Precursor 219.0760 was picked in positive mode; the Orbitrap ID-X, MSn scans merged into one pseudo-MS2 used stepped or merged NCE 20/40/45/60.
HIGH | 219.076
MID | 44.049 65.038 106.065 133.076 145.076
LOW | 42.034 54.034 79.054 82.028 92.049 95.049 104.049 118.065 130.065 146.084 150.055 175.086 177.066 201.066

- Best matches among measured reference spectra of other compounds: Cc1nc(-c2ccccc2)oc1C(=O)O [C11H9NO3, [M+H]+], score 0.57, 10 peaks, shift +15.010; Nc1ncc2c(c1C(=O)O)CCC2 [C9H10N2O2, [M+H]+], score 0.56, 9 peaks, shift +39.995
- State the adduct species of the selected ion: [M+H]+
- Determine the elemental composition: C11H10N2O3
- Determine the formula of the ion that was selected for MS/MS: C11H11N2O3+
- Formula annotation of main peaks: 175.086 C10H11N2O+; 146.084 C9H10N2+; 145.076 C9H9N2+; 133.076 C8H9N2+; 130.065 C9H8N+; 106.065 C7H8N+; 54.034 C3H4N+; 44.049 C2H6N+
- Output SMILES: CC1=NN(c2ccc(C(=O)O)cc2)C(=O)C1
